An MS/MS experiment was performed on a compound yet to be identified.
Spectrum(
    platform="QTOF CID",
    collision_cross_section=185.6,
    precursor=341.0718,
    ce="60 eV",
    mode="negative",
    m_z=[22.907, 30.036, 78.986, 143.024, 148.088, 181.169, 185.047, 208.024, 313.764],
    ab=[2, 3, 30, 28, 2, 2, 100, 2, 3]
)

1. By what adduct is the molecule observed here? [M-H]-
2. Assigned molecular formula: C16H14N4O3S
3. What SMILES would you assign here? CS(=O)(=O)c1cccc(C(=O)Nc2cccc(-c3nnc[nH]3)c2)c1
